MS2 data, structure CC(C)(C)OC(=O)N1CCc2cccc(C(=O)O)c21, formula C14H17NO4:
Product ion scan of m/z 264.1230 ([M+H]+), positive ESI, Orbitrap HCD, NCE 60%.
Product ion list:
57.070 5 C4H9+
91.054 21 C7H7+
118.065 38 C8H8N+
133.052 5 C8H7NO+
146.060 100 C9H8NO+
